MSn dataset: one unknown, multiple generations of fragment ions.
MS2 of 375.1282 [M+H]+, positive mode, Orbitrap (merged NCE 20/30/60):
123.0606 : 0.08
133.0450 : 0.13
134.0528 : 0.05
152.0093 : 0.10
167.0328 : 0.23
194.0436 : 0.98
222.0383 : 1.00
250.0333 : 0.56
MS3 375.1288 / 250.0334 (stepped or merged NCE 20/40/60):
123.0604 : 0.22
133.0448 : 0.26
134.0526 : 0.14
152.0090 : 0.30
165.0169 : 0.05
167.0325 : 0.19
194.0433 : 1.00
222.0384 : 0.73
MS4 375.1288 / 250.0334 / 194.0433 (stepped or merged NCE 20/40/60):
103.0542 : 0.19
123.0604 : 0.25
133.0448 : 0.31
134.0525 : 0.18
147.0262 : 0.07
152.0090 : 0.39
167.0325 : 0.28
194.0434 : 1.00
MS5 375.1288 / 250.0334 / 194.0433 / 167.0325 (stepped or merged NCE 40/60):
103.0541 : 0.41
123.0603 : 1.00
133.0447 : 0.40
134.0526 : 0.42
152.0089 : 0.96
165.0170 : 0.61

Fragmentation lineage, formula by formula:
C18H20FN4O2S+, minus C6H11N3 gives C12H9FNO2S+, minus C2O2 gives C10H9FNS+, minus CHN gives C9H8FS+
1. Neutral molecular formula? C18H19FN4O2S
2. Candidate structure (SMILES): c1(C)sc(=O)n(CC(=O)Nc2cn(C)nc2CC)c1-c1ccc(F)cc1
